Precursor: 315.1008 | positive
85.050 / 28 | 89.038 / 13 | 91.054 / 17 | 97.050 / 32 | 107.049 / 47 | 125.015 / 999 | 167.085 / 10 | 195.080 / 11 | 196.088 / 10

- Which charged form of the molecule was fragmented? [M+H]+
- Formula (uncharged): C16H15ClN4O
- Give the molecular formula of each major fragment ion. 125.015 C7H6Cl+; 107.049 C7H7O+; 97.050 C3H5N4+
- Molecular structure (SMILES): Clc1cccc(COc2ccccc2CNc2ncn[nH]2)c1
- MS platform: Orbitrap ID-X
- Which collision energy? NCE 60%
